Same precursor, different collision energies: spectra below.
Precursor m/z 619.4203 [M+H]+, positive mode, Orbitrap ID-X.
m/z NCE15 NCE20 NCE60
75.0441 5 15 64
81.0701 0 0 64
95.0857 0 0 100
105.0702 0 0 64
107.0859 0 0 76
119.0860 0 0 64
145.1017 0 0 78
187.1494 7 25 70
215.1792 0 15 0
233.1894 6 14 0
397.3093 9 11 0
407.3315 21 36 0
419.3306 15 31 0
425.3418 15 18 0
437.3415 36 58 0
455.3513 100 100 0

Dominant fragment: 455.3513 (C30H47O3+) at low energy, 95.0857 (C7H11+) at high energy.
Assigned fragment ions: 455.3513 C30H47O3+; 437.3415 C30H45O2+; 425.3418 C29H45O2+; 419.3306 C30H43O+; 407.3315 C29H43O+; 397.3093 C27H41O2+; 233.1894 C16H25O+; 215.1792 C16H23+. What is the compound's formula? C36H58O8. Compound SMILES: CC1OC(OC2CCC3(C)C(CCC4(C)C3C=CC35OCC6(CCC(C)(C)CC63)C(O)CC45C)C2(C)CO)C(O)C(O)C1O.
